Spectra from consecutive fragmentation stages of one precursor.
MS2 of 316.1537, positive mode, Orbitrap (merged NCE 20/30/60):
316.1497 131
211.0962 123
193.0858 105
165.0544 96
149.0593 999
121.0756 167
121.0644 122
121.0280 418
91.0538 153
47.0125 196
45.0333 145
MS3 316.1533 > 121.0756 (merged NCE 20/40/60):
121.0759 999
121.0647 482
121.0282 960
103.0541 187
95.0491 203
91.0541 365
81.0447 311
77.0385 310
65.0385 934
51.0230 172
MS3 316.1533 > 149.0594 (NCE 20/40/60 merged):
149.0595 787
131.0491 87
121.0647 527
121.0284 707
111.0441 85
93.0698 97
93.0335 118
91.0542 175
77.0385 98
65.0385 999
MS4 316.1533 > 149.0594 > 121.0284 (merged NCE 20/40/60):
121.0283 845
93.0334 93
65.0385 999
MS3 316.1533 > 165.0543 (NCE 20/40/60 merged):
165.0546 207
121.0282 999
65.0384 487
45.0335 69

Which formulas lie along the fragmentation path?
C18H22NO4+ -(C9H13NO2)-> C9H9O2+ -(C2H4)-> C7H5O2+
C18H22NO4+ -(C9H13NO)-> C9H9O3+
adduct: [M+H]+
formula: C18H21NO4
smiles: COc1ccc(C2(CNC(=O)c3ccco3)CCOCC2)cc1
